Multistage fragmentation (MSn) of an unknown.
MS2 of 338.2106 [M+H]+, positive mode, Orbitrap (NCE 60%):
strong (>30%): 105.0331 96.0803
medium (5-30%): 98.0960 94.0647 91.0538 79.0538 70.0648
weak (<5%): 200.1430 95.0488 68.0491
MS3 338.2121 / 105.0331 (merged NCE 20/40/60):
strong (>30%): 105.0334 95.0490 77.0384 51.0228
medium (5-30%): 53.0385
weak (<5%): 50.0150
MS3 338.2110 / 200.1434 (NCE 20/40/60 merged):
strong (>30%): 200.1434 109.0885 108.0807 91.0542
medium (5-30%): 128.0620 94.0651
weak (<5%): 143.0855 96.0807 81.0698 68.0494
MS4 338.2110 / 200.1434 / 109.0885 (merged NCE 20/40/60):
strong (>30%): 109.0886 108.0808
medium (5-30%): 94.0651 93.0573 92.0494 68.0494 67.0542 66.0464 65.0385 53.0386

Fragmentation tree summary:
C22H28NO2+, minus C15H23NO gives C7H5O+
C22H28NO2+, minus C8H10O2 gives C14H18N+, minus C7H7 gives C7H11N+
Question: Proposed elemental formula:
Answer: C22H27NO2
Question: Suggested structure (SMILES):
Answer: CN1C(CC(=O)c2ccccc2)CCCC1CC(O)c1ccccc1
Question: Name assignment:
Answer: lobeline
Question: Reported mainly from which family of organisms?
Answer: Campanulaceae
